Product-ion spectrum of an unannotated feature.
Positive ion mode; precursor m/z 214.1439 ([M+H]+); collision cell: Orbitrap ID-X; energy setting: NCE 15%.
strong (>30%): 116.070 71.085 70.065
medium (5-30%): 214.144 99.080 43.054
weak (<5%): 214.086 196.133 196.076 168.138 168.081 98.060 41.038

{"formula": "C11H19NO3", "name": "1-(2,3-dimethylbutanamido)cyclobutane-1-carboxylic acid", "smiles": "CC(C)C(C)C(=O)NC1(C(=O)O)CCC1"}
